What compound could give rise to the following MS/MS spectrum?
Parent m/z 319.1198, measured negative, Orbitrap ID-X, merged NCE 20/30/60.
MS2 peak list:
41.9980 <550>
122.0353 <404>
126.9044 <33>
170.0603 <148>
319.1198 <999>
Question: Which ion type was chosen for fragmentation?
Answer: [M-H]-
Question: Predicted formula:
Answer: C18H16N4O2
Question: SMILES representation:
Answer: O=C(NCCNC(=O)c1cnccn1)c1ccc2ccccc2c1
